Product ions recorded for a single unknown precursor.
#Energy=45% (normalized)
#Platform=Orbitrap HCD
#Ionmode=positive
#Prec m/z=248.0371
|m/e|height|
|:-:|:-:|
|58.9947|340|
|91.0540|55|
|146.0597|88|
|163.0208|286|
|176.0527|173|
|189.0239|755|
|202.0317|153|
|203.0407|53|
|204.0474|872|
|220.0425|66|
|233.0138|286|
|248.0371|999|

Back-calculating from [M+H]+, 248.0371 - 1.0073 yields a neutral mass of 247.0298 Da.
Considering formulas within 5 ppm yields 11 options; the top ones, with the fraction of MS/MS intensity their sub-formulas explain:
C12H9NO3S -2.0 ppm, 98%
C6H10N5O2PS +2.2 ppm, 40%
C6H8F3NO6 -2.2 ppm, 83%
The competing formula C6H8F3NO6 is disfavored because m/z 91.0540, explained by C12H9NO3S as C7H7+, is not a subformula ion of it.
Chosen: C12H9NO3S. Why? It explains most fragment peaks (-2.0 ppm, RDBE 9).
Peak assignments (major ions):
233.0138 C11H7NO3S+, loss of CH3
220.0425 C11H10NO2S+, loss of carbon monoxide (CO)
204.0474 C11H10NOS+, loss of carbon dioxide (CO2)
202.0317 C11H8NOS+, loss of formic acid (or H2O + CO) (CH2O2)
189.0239 C10H7NOS+, loss of C2H3O2
176.0527 C10H10NS+, loss of C2O3
91.0540 C7H7+, loss of C5H3NO3S; benzyl/tropylium
So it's O=C(O)c1cnc(-c2ccc3c(c2)CCO3)s1, which fits C12H9NO3S.
